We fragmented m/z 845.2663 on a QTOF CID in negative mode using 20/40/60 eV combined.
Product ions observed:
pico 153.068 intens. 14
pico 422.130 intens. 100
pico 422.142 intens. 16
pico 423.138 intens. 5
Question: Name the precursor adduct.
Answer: [2M-H]-
Question: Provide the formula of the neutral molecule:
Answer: C21H21N5O3S
